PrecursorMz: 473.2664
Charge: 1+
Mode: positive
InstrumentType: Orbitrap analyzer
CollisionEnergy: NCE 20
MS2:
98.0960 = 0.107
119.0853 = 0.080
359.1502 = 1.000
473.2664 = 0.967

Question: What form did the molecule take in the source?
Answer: [M+H]+
Question: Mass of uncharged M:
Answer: 472.2587
Question: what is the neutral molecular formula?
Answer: C27H32N6O2
Question: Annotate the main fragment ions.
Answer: 359.1502 C21H19N4O2+; 98.0960 C6H12N+
Question: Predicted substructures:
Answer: amide; methoxy; primary amine; benzene ring; pyridine; piperidine; imidazole
Question: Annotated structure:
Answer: COc1cc(C(=O)N2CC(N)CCC2C)cc2nc(-c3cc4cccnc4n3CC3CC3)n(C)c12
